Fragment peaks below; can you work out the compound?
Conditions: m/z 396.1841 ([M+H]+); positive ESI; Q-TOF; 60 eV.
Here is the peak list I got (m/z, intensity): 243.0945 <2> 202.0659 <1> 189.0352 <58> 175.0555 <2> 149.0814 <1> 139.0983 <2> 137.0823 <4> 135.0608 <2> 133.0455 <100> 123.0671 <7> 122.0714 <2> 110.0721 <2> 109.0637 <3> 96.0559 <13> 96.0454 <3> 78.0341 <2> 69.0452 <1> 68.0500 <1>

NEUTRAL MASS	395.1758
PRECURSOR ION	C21H23FN5O2+
FRAGMENTS	189.0352 C11H6FO2+; 133.0455 C9H6F+; 96.0559 C4H6N3+
FORMULA	C21H22FN5O2
RDBE	13
GROUPS	amide; tertiary amine; aniline nitrogen; benzene ring; pyrrolidine; furan; pyrimidine
NAME	2-[({1-[5-(2-fluorophenyl)furan-2-carbonyl]pyrrolidin-3-yl}(methyl)amino)methyl]pyrimidin-4-amine
SMILES	CN(Cc1nccc(N)n1)C1CCN(C(=O)c2ccc(-c3ccccc3F)o2)C1
